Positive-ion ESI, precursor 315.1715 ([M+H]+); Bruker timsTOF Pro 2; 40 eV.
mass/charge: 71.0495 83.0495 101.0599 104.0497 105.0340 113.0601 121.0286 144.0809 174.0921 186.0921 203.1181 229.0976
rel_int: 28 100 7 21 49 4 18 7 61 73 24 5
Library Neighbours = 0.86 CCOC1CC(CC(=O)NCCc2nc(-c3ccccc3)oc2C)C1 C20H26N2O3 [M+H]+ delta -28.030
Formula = C18H22N2O3
Fragments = 186.0921 C12H12NO+, 174.0921 C11H12NO+, 83.0495 C5H7O+
Smiles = Cc1oc(-c2ccccc2)nc1CCNC(=O)CC1CCCO1
